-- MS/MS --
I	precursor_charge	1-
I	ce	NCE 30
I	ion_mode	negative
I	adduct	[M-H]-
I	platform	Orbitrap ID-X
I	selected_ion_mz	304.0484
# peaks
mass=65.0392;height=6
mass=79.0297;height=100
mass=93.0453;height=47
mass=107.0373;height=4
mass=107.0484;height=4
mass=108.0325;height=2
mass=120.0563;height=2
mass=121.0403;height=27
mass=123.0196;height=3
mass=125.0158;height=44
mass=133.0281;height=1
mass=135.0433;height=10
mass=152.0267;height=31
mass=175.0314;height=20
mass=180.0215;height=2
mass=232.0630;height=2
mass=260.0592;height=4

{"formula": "C14H12ClN3O3", "groups": "carboxylic acid, amide, benzene ring, aryl chloride", "smiles": "O=C(O)CN(Cc1ccc(Cl)cc1)C(=O)c1ccnnc1"}
